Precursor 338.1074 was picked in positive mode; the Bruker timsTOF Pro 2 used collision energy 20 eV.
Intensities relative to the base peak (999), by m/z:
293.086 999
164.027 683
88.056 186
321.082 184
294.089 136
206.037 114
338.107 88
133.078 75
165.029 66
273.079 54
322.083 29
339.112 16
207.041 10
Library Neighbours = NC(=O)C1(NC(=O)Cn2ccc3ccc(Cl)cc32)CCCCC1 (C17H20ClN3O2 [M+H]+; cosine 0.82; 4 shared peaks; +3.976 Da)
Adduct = [M+H]+
Formula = C16H17ClFN3O2
Neutral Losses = H3N (ammonia) to 321.082, CH3NO (formamide (or NH3 + CO)) to 293.086
Groups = amide; benzene ring; indole; pyrrolidine; aryl chloride
Smiles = NC(=O)C1CC(F)CN1C(=O)CCn1ccc2cc(Cl)ccc21
